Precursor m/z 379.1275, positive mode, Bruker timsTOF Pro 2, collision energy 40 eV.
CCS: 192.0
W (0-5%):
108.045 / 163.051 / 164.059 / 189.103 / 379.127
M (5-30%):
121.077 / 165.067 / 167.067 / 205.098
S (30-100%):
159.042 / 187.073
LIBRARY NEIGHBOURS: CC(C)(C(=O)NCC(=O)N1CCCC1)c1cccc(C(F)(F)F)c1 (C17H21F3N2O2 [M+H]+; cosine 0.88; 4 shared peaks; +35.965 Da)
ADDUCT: [M+H]+
CANDIDATE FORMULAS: C9H18F4N8O2S (-1.9 ppm), C19H17F3N2O3 (+2.9 ppm), C16H24ClFN2O3S (+5.8 ppm), C13H22ClF3N2O5 (+8.7 ppm); 137 CHNOPSFCl formulas within 10 ppm
FORMULA: C19H17F3N2O3
FRAGMENTS: 187.073 C10H10F3+
SMILES: c1c(NC(=O)C(C)(C)c2cccc(C(F)(F)F)c2)ccc2c1oc(=O)n2C
